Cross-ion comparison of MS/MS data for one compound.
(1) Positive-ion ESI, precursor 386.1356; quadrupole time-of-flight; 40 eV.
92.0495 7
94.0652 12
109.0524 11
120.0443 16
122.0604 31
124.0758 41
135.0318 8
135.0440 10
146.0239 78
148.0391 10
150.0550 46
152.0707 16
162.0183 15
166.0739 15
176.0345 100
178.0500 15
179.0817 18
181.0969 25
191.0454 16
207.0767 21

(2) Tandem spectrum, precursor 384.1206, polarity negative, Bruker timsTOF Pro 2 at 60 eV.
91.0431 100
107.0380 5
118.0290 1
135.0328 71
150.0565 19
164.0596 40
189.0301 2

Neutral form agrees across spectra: 385.1283 from 386.1356 as [M+H]+; 385.1279 from 384.1206 as [M-H]-.
Q: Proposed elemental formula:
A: C19H19N3O6
Q: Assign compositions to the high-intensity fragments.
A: from the [M-H]- precursor, 164.0596 C8H8N2O2-; 150.0565 C8H8NO2-; 135.0328 C7H5NO2-; 107.0380 C6H5NO-; 91.0431 C6H5N-
Q: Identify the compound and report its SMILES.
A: CNC(=O)c1ccc(OC)c(NC(=O)C(=O)Nc2ccc(C(=O)OC)cc2)c1
